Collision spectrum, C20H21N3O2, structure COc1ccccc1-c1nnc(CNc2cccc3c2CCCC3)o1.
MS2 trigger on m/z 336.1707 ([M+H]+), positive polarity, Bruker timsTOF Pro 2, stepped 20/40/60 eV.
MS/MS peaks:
abundant (> 30 %): m/z 135.0447 145.0891 [C10H11N+] 160.1127 [C11H14N+] 177.0666 [C9H9N2O2+]
less abundant (5–30 %): m/z 118.0657 [C8H8N+] 130.0658 [C9H8N+] 144.0813 [C10H10N+] 336.1714 [C20H22N3O2+]
Collision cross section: 182.7
